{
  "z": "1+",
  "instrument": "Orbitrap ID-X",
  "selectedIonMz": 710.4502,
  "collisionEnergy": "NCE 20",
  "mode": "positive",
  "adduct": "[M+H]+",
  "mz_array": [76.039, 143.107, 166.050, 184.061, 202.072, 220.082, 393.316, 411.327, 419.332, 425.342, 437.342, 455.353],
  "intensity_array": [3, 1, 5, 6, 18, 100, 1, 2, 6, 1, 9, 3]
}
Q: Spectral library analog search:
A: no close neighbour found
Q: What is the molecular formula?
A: C38H63NO11
Q: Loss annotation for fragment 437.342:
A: C8H19NO9
Q: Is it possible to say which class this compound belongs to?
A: Triterpenoids
Q: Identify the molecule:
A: Fasciculic acid C
Q: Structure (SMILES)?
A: CC(O)(CC(=O)NCC(=O)O)CC(=O)OC1C(O)CC2(C)C3=C(CCC2C1(C)C)C1(C)CCC(C(CO)CCC(O)C(C)(C)O)C1(C)C(O)C3
Q: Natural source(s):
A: Hypholoma fasciculare
